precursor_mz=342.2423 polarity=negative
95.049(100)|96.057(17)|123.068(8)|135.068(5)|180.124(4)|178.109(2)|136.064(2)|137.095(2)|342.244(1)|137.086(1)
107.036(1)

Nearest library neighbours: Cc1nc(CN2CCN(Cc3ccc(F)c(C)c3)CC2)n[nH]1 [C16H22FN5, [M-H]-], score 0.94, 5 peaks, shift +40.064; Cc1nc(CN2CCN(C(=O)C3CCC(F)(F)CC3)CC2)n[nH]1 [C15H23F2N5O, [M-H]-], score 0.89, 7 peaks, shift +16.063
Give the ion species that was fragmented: [M-H]-
What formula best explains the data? C18H29N7
Structure, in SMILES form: c1(CN2CCN(Cc3n[nH]c(C)n3)CC2)cn(C)nc1C1CCCC1
Which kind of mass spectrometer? Bruker timsTOF Pro 2
Energy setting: 60 eV
CCS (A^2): 191.9
